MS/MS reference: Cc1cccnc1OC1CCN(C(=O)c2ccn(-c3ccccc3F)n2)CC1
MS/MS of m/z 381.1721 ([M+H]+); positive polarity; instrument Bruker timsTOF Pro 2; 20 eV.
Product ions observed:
110.060:2[C6H8NO+] 189.047:30[C10H6FN2O+] 218.073:17[C11H9FN3O+] 272.120:100[C15H15FN3O+] 381.171:3[C21H22FN4O2+]
CCS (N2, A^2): 188.6
